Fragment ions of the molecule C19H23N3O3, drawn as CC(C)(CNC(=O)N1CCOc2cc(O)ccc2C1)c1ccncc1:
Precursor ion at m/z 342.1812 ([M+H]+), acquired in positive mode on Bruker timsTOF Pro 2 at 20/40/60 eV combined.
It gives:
above 30% of base peak: m/z 342.183 [C19H24N3O3+]
5-30%: m/z 106.066 [C7H8N+] 121.076 [C7H9N2+] 122.097 [C8H12N+] 123.045 [C7H7O2+] 149.060 [C9H9O2+] 177.103 [C10H13N2O+] 192.066 [C10H10NO3+]
